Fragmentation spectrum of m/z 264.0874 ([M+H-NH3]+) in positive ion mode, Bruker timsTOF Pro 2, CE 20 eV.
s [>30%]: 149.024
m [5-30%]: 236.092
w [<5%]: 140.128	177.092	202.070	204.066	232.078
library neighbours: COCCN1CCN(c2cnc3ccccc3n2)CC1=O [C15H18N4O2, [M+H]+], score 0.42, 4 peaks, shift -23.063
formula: C13H16N2O5
fragments: 236.092 C12H14NO4+; 149.024 C8H5O3+
neutral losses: CO (carbon monoxide) to 236.092
smiles: c1cc(C(=O)O)ccc1C(=O)NC(C)(COC)C(N)=O
